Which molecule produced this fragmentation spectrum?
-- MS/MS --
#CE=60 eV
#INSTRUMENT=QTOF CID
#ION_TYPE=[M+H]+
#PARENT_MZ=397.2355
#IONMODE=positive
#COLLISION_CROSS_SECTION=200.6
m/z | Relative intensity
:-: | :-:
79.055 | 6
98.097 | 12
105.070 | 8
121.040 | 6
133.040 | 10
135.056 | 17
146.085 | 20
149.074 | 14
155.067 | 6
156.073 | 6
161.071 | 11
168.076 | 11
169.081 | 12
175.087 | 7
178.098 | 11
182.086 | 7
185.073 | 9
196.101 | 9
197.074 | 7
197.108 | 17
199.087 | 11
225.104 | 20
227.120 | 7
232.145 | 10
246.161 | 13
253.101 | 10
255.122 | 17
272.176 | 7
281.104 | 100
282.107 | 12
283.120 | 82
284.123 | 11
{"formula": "C21H28N6O2", "smiles": "CC1CCN(C(=O)c2ccc(N3CCCC(c4cc(C(N)=O)[nH]n4)C3)nc2)CC1", "name": "3-{1-[5-(4-methylpiperidine-1-carbonyl)pyridin-2-yl]piperidin-3-yl}-1H-pyrazole-5-carboxamide"}
